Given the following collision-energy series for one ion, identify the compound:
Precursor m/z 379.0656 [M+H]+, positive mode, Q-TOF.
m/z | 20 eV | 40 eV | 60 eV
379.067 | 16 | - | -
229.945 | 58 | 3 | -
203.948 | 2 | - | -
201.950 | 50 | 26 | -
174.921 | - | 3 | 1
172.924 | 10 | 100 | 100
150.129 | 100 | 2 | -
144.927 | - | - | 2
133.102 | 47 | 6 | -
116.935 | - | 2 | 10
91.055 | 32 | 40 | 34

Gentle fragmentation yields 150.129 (C10H16N+) as the main ion, while stronger fragmentation makes 172.924 (C5H2BrO2+) the main ion.
Question: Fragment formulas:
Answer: 229.945 C7H5BrNO3+; 201.950 C6H5BrNO2+; 172.924 C5H2BrO2+; 150.129 C10H16N+; 133.102 C10H13+; 116.935 C3H2Br+; 91.055 C7H7+
Question: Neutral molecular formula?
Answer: C17H19BrN2O3
Question: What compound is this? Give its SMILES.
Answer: CCC(CNC(=O)CNC(=O)c1ccc(Br)o1)c1ccccc1
